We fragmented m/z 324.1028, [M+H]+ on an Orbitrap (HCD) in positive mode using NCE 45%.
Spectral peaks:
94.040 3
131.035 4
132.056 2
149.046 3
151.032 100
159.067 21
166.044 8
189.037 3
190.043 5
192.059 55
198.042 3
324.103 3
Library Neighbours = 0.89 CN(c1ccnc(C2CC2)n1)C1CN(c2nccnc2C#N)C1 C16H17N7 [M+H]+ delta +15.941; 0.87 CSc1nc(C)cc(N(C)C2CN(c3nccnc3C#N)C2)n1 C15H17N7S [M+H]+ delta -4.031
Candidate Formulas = C15H13N7S (+0.6 ppm), C12H20ClFN3O2P (-3.2 ppm), C14H23ClFNS2 (+3.3 ppm); 32 CHNOPSFCl formulas within 5 ppm
Formula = C15H13N7S
Fragments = 192.059 C9H10N3S+, 190.043 C9H8N3S+, 166.044 C7H8N3S+, 159.067 C8H7N4+, 131.035 C6H3N4+, 94.040 C4H4N3+
Smiles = CN(c1ncnc2ccsc12)C1CN(c2nccnc2C#N)C1
